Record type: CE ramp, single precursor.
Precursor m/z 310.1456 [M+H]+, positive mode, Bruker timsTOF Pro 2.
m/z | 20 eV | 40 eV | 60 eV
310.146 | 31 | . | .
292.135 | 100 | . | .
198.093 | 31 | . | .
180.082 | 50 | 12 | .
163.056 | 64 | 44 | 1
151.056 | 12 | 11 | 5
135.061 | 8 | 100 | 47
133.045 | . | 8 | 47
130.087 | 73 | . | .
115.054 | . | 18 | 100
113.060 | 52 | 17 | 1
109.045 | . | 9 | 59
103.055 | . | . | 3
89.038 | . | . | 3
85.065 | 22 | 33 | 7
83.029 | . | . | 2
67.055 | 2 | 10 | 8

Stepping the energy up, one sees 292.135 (C16H19FNO3+) lose its lead to 115.054 (C9H7+).
1. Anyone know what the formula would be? C16H20FNO4
2. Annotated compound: 2-[(3-fluorophenyl)methyl]-3-[(oxan-3-yl)formamido]propanoic acid
3. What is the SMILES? c1cc(F)cc(CC(CNC(=O)C2CCCOC2)C(=O)O)c1
